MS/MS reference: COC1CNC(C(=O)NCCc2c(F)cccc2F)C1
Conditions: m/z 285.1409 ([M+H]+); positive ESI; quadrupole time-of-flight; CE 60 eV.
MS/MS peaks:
- small peaks, up to 5%: 70.029 [C3H4NO+],74.016 [C6H2+]
- mid-size peaks, 5 to 30%: 141.051 [C8H7F2+],129.045,75.024
- big peaks, over 30%: 68.050 [C4H6N+],101.039 [C8H5+],121.045 [C8H6F+],100.076 [C5H10NO+]
Collision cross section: 164.4
